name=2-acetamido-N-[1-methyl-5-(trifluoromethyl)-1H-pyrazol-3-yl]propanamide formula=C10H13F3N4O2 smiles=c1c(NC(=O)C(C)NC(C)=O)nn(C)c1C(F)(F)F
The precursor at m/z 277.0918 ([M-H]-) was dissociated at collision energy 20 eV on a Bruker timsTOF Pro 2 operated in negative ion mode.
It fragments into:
strong (>30%): 235.082 [C8H10F3N4O-] 277.092 [C10H12F3N4O2-]
medium (5-30%): 164.044 [C5H5F3N3-] 149.020 112.040 [C5H6NO2-]
Ion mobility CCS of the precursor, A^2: 169.1
